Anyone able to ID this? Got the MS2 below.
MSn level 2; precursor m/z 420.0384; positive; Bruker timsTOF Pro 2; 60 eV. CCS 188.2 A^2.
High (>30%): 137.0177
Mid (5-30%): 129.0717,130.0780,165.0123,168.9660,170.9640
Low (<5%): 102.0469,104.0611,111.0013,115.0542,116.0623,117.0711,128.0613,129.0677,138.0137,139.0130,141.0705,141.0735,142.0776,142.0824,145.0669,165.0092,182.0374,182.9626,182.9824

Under [M+H]+, neutral M equals 420.0384 - 1.0073 = 419.0311 Da.
Elemental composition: C18H18BrN3O2S, +1.9 ppm, RDBE 11.
Annotated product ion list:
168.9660 C7H6Br+, loss of C11H13N3O2S
165.0123 C7H5N2OS+, loss of C11H14BrNO
142.0776 C11H10+, loss of C7H9BrN3O2S
141.0705 C11H9+, loss of C7H10BrN3O2S
137.0177 C6H5N2S+, loss of C12H14BrNO2
130.0780 C10H10+, loss of C8H9BrN3O2S
This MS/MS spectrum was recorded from O=C(Cc1cn2ccsc2n1)NC1(c2cccc(Br)c2)CCOCC1, which has the formula C18H18BrN3O2S.
